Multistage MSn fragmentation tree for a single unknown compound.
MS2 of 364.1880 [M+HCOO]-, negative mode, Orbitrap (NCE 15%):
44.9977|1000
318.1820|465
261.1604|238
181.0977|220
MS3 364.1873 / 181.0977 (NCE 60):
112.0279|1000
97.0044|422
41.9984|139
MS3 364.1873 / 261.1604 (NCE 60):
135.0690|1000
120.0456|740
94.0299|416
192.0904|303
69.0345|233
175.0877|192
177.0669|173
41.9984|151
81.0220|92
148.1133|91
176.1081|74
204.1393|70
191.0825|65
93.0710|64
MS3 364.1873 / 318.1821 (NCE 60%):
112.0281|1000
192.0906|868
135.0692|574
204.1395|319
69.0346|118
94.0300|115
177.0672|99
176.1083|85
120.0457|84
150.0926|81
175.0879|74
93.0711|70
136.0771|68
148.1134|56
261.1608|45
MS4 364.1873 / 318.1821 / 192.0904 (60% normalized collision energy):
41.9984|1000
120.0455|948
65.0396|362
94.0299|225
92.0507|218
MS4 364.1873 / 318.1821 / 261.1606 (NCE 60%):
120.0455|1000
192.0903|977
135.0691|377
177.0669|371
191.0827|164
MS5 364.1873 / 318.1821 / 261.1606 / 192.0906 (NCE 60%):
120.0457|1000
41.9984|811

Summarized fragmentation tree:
C18H26N3O5-, minus C9H13NO3 gives C9H13N2O2-
C18H26N3O5-, minus C3H5NO3 gives C15H21N2O2-
C18H26N3O5-, minus CH2O2 gives C17H24N3O3-, minus C7H12NO gives C10H12N2O2-
C18H26N3O5-, minus CH2O2 gives C17H24N3O3-, minus C2H3NO gives C15H21N2O2-, minus C5H9 gives C10H12N2O2-
Determine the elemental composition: C17H25N3O3
Tentative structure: CCc1cc(C(=O)N(CC(=O)NC)CC2CCC2)cn(C)c1=O
